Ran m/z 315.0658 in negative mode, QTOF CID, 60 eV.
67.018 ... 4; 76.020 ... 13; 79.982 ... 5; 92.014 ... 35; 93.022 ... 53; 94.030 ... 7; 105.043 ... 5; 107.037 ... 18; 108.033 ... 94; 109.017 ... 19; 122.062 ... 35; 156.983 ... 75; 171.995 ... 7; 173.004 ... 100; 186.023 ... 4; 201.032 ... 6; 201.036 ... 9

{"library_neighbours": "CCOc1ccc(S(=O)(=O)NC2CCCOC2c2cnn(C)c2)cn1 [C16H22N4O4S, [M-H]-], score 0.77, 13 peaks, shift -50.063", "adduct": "[M-H]-", "formula": "C12H16N2O6S", "smiles": "CCOc1ccc(S(=O)(=O)N2CCOC(C(=O)O)C2)cn1"}
